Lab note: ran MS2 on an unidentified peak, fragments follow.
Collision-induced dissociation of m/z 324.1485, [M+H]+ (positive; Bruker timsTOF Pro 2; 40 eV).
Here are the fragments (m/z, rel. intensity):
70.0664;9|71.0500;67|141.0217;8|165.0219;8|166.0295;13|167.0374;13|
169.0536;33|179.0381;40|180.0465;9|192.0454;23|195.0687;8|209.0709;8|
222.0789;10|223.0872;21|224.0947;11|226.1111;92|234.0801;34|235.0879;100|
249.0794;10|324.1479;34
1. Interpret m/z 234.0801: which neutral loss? C4H10O2
2. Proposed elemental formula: C16H22ClN3O2
3. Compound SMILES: CN1CCN(c2ccc(Cl)cc2NC(=O)C2CCCO2)CC1
